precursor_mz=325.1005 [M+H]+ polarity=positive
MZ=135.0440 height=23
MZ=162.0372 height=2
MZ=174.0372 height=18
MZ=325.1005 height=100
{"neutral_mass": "324.0932", "candidate_formulas": "C18H16N2O2S (-0.1 ppm), C16H10F2N6 (-0.9 ppm), C13H19F3N2S2 (-2.9 ppm); 35 CHNOPSFCl formulas within 5 ppm", "formula": "C18H16N2O2S", "precursor_ion": "C18H17N2O2S+", "fragments": "174.0372 C10H8NS+; 135.0440 C8H7O2+", "smiles": "COc1ccccc1C(=O)NCc1cccnc1-c1cccs1", "instrument": "Orbitrap ID-X", "collision_energy": "20% (normalized)"}
